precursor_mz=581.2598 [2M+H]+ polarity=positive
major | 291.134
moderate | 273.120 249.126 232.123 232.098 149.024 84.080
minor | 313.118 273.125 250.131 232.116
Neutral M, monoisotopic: 290.1267. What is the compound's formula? C15H18N2O4. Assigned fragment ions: 291.134 C15H19N2O4+, 232.098 C13H14NO3+, 149.024 C8H5O3+, 84.080 C5H10N+. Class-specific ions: 84.080 = tetrahydropyridinium (piperidine type). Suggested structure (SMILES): CC(=O)NC1CCCN(C(=O)c2ccc(C(=O)O)cc2)C1. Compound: 4-(3-acetamidopiperidine-1-carbonyl)benzoic acid. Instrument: Bruker timsTOF Pro 2. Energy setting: stepped 20/40/60 eV. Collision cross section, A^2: 255.5.
